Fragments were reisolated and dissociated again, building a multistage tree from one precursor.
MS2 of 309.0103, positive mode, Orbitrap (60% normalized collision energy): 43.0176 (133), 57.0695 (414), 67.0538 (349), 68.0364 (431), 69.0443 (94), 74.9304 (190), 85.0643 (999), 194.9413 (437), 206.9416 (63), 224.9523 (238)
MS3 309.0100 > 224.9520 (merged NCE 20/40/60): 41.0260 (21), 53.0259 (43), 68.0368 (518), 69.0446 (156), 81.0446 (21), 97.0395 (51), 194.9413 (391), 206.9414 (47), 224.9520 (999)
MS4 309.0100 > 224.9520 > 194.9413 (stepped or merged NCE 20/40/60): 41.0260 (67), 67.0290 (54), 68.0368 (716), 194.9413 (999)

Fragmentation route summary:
C9H14IN2O2+ -(C5H8O)-> C4H6IN2O+ -(CH2O)-> C3H4IN2+
- What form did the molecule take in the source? [M+H]+
- Molecular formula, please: C9H13IN2O2
- SMILES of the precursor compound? OCc1cn(C2CCCCO2)nc1I
